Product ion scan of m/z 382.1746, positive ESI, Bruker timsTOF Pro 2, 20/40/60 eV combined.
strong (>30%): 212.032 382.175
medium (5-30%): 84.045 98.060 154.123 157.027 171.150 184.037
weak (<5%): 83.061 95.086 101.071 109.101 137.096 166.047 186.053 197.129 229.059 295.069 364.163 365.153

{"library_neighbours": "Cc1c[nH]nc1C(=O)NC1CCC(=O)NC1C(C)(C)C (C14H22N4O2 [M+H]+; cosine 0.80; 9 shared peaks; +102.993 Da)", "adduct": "[M+H]+", "formula": "C19H22F3N3O2", "fragments": "212.032 C10H5F3NO+; 184.037 C9H5F3N+; 84.045 C4H6NO+", "smiles": "CC(C)(C)C1NC(=O)CCC1NC(=O)c1cc2ccc(C(F)(F)F)cc2[nH]1"}
